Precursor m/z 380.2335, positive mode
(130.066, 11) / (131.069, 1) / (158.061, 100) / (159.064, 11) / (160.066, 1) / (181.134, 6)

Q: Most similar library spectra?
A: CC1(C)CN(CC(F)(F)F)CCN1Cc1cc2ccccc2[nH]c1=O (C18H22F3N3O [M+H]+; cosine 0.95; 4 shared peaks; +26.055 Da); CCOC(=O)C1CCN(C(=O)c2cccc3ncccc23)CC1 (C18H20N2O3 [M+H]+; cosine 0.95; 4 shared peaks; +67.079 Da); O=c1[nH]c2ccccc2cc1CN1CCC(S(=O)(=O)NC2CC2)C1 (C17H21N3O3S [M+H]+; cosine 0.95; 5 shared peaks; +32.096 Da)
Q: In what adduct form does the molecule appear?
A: [M+H]+
Q: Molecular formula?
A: C23H29N3O2
Q: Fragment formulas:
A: 181.134 C10H17N2O+; 158.061 C10H8NO+; 130.066 C9H8N+
Q: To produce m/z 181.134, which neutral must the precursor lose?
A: C13H13NO
Q: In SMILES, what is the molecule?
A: Cn1ccc2ccc(C(=O)N3CCC(C4CCN(C(=O)C5CC5)CC4)C3)cc21
Q: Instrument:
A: Bruker timsTOF Pro 2
Q: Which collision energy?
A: 40 eV
Q: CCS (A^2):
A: 196.3
